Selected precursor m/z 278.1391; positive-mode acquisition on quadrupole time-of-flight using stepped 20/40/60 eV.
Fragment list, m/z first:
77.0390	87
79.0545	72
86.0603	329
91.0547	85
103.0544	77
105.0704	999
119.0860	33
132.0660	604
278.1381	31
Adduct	[M+H]+
Formula	C15H19NO4
Rdbe	7
Groups	carboxylic acid, amide, benzene ring, morpholine
Smiles	CC(CC(=O)N1CCOCC1C(=O)O)c1ccccc1
